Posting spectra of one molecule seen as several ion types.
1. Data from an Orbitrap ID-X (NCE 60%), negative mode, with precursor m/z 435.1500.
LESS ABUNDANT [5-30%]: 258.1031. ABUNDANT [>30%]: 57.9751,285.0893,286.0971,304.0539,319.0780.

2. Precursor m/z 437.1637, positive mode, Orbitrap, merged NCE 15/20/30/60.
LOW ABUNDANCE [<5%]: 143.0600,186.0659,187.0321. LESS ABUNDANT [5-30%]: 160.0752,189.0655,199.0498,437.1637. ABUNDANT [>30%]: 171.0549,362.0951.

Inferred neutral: 436.1573 from 435.1500 as [M-H]-, 436.1564 from 437.1637 as [M+H]+
Q: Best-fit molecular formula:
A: C23H24N4O3S
Q: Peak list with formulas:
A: from the [M-H]- precursor, 304.0539 C17H10N3OS-; 258.1031 C17H12N3-; 57.9751 CNS-
Q: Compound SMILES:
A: COCCNC(=O)CSc1nc2c([nH]c3ccccc32)c(=O)n1-c1cccc(C)c1C
